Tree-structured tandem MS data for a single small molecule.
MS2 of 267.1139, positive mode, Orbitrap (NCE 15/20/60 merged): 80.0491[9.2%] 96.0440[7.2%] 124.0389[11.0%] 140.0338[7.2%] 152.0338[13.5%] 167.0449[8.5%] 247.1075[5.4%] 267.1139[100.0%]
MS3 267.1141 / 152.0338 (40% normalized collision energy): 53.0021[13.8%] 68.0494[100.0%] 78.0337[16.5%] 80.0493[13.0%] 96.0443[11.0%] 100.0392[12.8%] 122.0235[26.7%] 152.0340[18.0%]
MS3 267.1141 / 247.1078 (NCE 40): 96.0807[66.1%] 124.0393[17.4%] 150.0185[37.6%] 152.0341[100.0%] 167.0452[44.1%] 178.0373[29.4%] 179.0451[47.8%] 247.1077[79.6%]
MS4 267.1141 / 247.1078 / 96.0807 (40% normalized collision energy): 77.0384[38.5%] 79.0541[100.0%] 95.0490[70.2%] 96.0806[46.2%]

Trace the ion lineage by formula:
C13H16FN2O3+, minus C6H10FN gives C7H6NO3+
C13H16FN2O3+, minus FH gives C13H15N2O3+, minus C7H5NO3 gives C6H10N+
ADDUCT	[M+H]+
FORMULA	C13H15FN2O3
SMILES	O=C(O)c1cncc(C(=O)NC2CCCCC2F)c1
